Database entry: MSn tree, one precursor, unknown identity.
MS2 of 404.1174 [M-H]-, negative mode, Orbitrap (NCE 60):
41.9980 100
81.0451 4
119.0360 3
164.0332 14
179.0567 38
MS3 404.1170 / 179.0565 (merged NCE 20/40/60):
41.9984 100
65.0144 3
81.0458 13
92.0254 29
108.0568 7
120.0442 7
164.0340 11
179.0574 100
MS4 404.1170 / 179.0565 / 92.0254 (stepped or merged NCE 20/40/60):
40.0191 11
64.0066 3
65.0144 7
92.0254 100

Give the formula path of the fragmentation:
C18H16F2N5O4-, minus C11H9F2NO2 gives C7H7N4O2-, minus C3H5NO2 gives C4H2N3-
Molecular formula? C18H17F2N5O4. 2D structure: N1C(=O)NC(=O)C1(CNC(=O)c1ccc(OC2CC2(F)F)cc1)c1nccn1C.
